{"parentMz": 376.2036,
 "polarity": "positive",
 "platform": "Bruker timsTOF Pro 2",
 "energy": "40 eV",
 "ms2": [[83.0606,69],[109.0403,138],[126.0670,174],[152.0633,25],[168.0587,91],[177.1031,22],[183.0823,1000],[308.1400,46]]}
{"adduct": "[M+H]+", "neutral_mass": "375.1958", "formula": "C20H26FN3O3", "groups": "amide, methoxy, benzene ring, pyrazole, aryl fluoride", "smiles": "COc1cc(F)c(C(C)NC(=O)c2cnn(C3CCCC3)c2C)cc1OC", "name": "1-cyclopentyl-N-[1-(2-fluoro-4,5-dimethoxyphenyl)ethyl]-5-methyl-1H-pyrazole-4-carboxamide"}
